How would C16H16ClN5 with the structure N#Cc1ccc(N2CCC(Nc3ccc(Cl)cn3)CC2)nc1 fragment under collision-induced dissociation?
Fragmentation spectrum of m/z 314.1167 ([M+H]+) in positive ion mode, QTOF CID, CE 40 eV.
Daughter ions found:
103.0293 Th, 8 C6H3N2+
105.0450 Th, 3 C6H5N2+
130.0397 Th, 3 C7H4N3+
132.0561 Th, 100 C7H6N3+
144.0565 Th, 2 C8H6N3+
158.0718 Th, 26 C9H8N3+
186.1032 Th, 14 C11H12N3+
CCS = 175.5
